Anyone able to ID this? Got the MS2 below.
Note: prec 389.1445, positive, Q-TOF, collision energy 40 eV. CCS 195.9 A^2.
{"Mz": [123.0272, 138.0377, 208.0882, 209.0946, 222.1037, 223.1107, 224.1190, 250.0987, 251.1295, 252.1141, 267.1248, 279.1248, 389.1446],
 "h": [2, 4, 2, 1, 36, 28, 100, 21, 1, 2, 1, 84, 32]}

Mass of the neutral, [M+H]+ basis: 389.1445 - 1.0073 = 388.1372 Da
130 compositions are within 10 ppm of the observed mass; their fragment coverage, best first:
C17H15F3N8 +0.1 ppm, 100%
C18H20N4O6 -2.7 ppm, 100%
C22H20N4OS +3.7 ppm, 100%
Coverage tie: C22H20N4OS and C17H15F3N8. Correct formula C22H20N4OS, mass error +3.7 ppm, RDBE 15.
Explaining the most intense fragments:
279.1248 C16H15N4O+, loss of C6H6S
250.0987 C15H12N3O+, loss of C7H9NS
224.1190 C14H14N3+, loss of C8H7NOS
222.1037 C14H12N3+, loss of C8H9NOS
138.0377 C7H8NS+, loss of C15H13N3O
Bond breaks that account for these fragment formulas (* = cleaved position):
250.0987 *C(=O)c1cc(-c2ccccc2)nc2c1c(C)nn2C
224.1190 *c1cc(-c2ccccc2)nc2c1c(C)nn2C
222.1037 *c1cc(-c2ccccc2)nc2c1c(C)nn2C
138.0377 *N1CCc2sccc2C1
Identified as Cc1nn(C)c2nc(-c3ccccc3)cc(C(=O)N3CCc4sccc4C3)c12 (molecular formula C22H20N4OS).
